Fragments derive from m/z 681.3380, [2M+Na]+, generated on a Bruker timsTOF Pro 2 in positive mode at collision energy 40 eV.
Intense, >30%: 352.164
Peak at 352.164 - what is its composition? C18H23N3NaO3+
Assigned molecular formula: C18H23N3O3
Unsaturation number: 9
Does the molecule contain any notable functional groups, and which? amide; furan
Proposed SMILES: O=C(CCc1nc(-c2ccoc2)no1)NC1CC1C1CCCCC1
